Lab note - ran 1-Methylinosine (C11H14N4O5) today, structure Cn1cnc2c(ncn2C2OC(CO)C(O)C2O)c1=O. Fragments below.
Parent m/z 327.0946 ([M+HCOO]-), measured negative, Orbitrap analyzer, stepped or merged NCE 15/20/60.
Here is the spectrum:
44.998	24
134.023	12
149.046	100
281.088	8
